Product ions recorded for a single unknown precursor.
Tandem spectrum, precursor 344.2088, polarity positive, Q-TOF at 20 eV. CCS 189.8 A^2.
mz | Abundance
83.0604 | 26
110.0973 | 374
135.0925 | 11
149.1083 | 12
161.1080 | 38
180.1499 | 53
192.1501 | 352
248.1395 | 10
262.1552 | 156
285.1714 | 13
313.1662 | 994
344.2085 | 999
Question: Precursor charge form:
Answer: [M+H]+
Question: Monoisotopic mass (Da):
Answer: 343.2008
Question: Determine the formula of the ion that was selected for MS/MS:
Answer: C18H26N5O2+
Question: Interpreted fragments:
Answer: 313.1662 C17H21N4O2+, 262.1552 C14H20N3O2+, 192.1501 C11H18N3+, 180.1499 C10H18N3+, 110.0973 C7H12N+
Question: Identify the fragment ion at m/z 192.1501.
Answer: C11H18N3+
Question: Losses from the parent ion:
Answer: CH5N (methylamine) to 313.1662
Question: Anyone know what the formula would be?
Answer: C18H25N5O2
Question: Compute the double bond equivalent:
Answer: 9
Question: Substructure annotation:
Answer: amide, tertiary amine, piperidine, pyrazole
Question: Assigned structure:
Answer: C1CC1c1cc(C(=O)NCC2CCCN(C)C2c2ccnn2C)on1
